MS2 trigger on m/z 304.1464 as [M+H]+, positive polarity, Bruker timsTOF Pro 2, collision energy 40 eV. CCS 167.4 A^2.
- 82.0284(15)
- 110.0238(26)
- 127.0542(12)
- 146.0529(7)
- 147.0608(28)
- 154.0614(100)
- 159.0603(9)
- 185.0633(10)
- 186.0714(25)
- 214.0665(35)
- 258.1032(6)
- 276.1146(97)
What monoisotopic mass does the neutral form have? 303.1383
Which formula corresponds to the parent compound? C16H18FN3O2
Top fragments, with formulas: 276.1146 C14H15FN3O2+; 154.0614 C6H8N3O2+; 147.0608 C10H8F+
How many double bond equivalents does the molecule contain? 9
Which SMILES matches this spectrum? CCOc1cc(N2CC(O)CC2c2cccc(F)c2)ncn1
